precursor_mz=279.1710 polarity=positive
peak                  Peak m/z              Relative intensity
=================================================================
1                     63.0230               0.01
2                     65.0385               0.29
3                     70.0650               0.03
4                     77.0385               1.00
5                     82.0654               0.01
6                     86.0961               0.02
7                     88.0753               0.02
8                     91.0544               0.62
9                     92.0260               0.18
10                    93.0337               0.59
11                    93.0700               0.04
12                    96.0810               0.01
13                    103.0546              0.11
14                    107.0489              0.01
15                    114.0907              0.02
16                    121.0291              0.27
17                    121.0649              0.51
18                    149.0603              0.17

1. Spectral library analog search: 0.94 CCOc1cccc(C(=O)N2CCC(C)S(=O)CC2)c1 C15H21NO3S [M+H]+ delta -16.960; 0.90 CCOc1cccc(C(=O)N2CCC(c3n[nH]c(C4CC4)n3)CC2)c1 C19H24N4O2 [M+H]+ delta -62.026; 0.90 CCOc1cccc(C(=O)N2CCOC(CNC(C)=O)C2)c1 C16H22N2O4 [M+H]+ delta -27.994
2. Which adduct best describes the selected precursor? [M+H]+
3. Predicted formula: C15H22N2O3
4. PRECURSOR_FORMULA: C15H23N2O3+
5. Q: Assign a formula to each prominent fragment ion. 93.0337 C6H5O+; 91.0544 C7H7+; 77.0385 C6H5+
6. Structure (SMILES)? CCOc1cccc(C(=O)NCC2CN(C)CCO2)c1
7. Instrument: Bruker timsTOF Pro 2
8. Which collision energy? 60 eV
9. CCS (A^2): 169.0
